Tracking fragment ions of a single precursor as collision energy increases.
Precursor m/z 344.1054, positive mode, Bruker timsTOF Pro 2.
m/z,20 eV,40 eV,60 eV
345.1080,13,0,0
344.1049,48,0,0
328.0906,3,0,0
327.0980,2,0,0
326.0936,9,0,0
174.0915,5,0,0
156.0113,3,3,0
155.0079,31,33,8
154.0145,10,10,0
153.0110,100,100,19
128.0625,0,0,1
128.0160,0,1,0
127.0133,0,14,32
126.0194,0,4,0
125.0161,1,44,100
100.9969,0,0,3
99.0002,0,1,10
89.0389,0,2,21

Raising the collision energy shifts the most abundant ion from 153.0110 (C8H6ClO+) to 125.0161 (C7H6Cl+).
The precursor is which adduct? [M+H]+. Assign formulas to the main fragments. 153.0110 C8H6ClO+; 125.0161 C7H6Cl+; 89.0389 C7H5+. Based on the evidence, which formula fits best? C19H18ClNO3. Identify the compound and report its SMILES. Cc1c(Cl)cccc1C(=O)N1CC(C(=O)O)C(c2ccccc2)C1. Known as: rac-(3R,4R)-1-(3-chloro-2-methylbenzoyl)-4-phenylpyrrolidine-3-carboxylic acid.
